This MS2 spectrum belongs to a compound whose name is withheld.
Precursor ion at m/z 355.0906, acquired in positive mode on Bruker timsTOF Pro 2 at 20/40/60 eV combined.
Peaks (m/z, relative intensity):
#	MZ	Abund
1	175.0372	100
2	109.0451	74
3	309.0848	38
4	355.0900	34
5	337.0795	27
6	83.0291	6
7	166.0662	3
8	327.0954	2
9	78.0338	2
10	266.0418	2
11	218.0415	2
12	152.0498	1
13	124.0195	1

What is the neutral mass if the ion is [M+H]+? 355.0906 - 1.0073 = 354.0833 Da.
Got 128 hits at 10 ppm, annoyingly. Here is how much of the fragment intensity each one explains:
C11H11FN8O5 -0.9 ppm, 99%
C16H13F3N2O4 +1.6 ppm, 99%
C10H15FN4O9 +2.9 ppm, 100%
Product-ion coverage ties C16H13F3N2O4 with C10H15FN4O9; formula assigned as C16H13F3N2O4 (+1.6 ppm, RDBE 10).
Subformula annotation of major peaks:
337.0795 C16H12F3N2O3+, loss of water (H2O)
309.0848 C15H12F3N2O2+, loss of formic acid (or H2O + CO) (CH2O2)
175.0372 C8H6F3O+, loss of C8H8N2O3
Fragments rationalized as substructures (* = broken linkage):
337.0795 *C(=O)c1ccc(C(=O)N(C)Cc2ccccc2OC(F)(F)F)cn1
309.0848 *c1ccc(C(=O)N(C)Cc2ccccc2OC(F)(F)F)cn1
175.0372 *Cc1ccccc1OC(F)(F)F
Output: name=5-[methyl({[2-(trifluoromethoxy)phenyl]methyl})carbamoyl]pyridine-2-carboxylic acid; formula=C16H13F3N2O4; smiles=CN(Cc1ccccc1OC(F)(F)F)C(=O)c1ccc(C(=O)O)nc1
